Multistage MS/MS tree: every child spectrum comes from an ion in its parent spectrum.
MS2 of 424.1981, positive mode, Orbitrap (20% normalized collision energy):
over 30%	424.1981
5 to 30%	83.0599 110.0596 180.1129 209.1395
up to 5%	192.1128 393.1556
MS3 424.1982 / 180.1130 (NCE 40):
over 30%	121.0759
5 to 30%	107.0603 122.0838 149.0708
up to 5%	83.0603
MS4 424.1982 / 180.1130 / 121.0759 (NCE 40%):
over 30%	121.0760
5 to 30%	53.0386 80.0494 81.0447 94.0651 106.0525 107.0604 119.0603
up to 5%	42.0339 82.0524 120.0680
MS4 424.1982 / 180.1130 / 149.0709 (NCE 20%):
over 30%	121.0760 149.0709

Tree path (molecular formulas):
C22H26N5O4+, minus C13H12N2O3 gives C9H14N3O+, minus C2H5NO gives C7H9N2+
C22H26N5O4+, minus C13H12N2O3 gives C9H14N3O+, minus CH5N gives C8H9N2O+
Q: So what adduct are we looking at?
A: [M+H]+
Q: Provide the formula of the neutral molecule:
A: C22H25N5O4
Q: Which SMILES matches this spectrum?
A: CN1C(=O)CC(CNC(=O)CCCN2C(=O)c3ccccc3C2=O)C1c1nccn1C
